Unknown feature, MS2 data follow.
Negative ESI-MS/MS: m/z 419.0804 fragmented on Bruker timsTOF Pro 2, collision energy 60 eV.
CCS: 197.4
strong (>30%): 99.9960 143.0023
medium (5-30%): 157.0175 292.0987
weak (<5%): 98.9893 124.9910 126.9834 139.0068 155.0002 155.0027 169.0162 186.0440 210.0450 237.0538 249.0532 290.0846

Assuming [M-H]-, what neutral mass results? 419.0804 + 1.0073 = 420.0877 Da.
275 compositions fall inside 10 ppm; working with C18H18Cl2N6O2 (+2.0 ppm; RDBE 12).
MS2 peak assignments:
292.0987 C13H15ClN5O-, loss of C5H2ClNO
157.0175 C6H6ClN2O-, loss of C12H11ClN4O
143.0023 C5H4ClN2O-, loss of C13H13ClN4O
124.9910 C5H2ClN2-, loss of C13H15ClN4O2
99.9960 C4H3ClN-, loss of C14H14ClN5O2
98.9893 C4H2ClN-, loss of C14H15ClN5O2
All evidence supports C18H18Cl2N6O2 with the connectivity Cn1cc(C2CN(C(=O)c3cc(Cl)c[nH]3)CCN2C(=O)c2cc(Cl)c[nH]2)cn1.
